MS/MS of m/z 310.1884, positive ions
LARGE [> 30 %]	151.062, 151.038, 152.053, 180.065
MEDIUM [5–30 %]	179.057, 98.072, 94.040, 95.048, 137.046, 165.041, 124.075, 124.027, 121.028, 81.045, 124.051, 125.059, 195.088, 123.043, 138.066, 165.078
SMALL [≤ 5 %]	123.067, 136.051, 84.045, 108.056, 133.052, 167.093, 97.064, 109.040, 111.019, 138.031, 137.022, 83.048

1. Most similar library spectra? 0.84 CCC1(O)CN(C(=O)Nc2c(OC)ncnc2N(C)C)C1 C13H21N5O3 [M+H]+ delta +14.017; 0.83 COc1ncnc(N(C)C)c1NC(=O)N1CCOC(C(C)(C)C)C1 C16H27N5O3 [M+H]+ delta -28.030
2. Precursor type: [M+H]+
3. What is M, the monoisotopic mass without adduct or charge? 309.1801
4. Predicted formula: C14H23N5O3
5. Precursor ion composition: C14H24N5O3+
6. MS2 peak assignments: 179.057 C7H7N4O2+, 165.041 C6H5N4O2+, 151.062 C6H7N4O+, 137.046 C5H5N4O+, 124.075 C7H10NO+, 98.072 C4H8N3+, 95.048 C6H7O+, 94.040 C4H4N3+
7. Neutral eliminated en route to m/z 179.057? C7H17NO
8. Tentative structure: COc1ncnc(N(C)C)c1NC(=O)N1CC(C)OC(C)C1
9. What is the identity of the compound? N-[4-(dimethylamino)-6-methoxypyrimidin-5-yl]-2,6-dimethylmorpholine-4-carboxamide
10. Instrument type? Bruker timsTOF Pro 2
11. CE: 60 eV
12. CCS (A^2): 175.5
